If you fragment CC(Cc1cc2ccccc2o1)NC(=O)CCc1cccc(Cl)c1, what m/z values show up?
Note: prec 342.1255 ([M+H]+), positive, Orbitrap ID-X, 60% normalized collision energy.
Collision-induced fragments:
large, 30-100%	131.0853 [C10H11+]	139.0308 [C8H8Cl+]
medium, 5-30%	44.0493 [C2H6N+]	91.0539 [C7H7+]	103.0539 [C8H7+]	129.0697 [C10H9+]	131.0490 [C9H7O+]	159.0804 [C11H11O+]
